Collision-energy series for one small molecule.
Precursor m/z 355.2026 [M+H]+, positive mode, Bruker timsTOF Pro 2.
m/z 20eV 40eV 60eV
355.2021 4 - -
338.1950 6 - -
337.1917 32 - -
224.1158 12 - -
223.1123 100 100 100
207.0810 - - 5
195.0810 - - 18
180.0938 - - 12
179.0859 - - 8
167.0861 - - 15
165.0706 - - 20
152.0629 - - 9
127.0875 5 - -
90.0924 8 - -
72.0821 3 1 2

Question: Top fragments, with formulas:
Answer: 337.1917 C21H25N2O2+, 223.1123 C16H15O+, 195.0810 C14H11O+, 180.0938 C14H12+, 167.0861 C13H11+, 165.0706 C13H9+
Question: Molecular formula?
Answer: C21H26N2O3
Question: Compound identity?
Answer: 3-(2-hydroxy-2-methylpropyl)-1-{[4-(2-methyl-2,3-dihydro-1-benzofuran-5-yl)phenyl]methyl}urea
Question: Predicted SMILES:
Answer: CC1Cc2cc(-c3ccc(CNC(=O)NCC(C)(C)O)cc3)ccc2O1
